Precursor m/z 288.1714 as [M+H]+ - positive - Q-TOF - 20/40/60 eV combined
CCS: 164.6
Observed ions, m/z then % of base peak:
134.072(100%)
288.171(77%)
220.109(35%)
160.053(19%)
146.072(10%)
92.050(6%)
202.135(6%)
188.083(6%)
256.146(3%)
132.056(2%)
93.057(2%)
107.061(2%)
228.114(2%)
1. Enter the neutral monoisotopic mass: 287.1634
2. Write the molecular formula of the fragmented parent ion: C16H22N3O2+
3. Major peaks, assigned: 220.109 C11H14N3O2+; 146.072 C8H8N3+; 134.072 C7H8N3+
4. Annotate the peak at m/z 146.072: C8H8N3+
5. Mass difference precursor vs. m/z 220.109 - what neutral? C5H8
6. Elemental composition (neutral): C16H21N3O2
7. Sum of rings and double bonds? 8
8. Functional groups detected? amide, methoxy, benzene ring, imidazole
9. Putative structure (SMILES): C(CC(=O)Nc1nc2ccccc2n1C1CCCC1)OC
